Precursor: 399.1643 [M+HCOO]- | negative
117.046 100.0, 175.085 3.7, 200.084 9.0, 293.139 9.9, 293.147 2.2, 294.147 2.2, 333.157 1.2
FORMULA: C17H21F3N4O
FRAGMENTS: 117.046 C7H5N2-
SMILES: O=C(NCCCn1cnc2ccccc21)N1CCCC(C(F)(F)F)C1
INSTRUMENT: Bruker timsTOF Pro 2
COLLISION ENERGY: 40 eV
CCS: 192.3
